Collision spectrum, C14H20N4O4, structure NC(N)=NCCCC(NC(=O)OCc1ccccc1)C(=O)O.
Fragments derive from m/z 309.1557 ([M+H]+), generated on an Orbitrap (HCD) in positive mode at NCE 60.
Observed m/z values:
116.0702;0.03 <C5H10NO2+> / 91.0538;1.00 <C7H7+> / 84.0440;0.23 <C4H6NO+> / 70.0648;0.09 <C4H8N+> / 65.0382;0.02 <C5H5+> / 56.0492;0.06 <C3H6N+>
